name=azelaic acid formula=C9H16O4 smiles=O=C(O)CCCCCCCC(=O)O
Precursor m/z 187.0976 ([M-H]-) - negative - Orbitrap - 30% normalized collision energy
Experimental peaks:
{"ions": [[57.0341,6],[97.0655,18],[123.0812,8],[125.0967,100],[143.1075,2],[187.0973,9]]}
